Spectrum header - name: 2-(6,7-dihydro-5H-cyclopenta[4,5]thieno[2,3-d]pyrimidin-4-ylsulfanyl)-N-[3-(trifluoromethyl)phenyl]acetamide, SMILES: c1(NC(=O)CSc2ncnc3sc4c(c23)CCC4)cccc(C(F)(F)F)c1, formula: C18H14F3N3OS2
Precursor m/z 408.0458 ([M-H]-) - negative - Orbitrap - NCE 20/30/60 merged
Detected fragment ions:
(176.998 | 120) / (187.033 | 27) / (190.044 | 48) / (191.028 | 134) / (204.989 | 35) / (207.005 | 999) / (216.993 | 46) / (221.020 | 64) / (334.062 | 419) / (408.045 | 256)
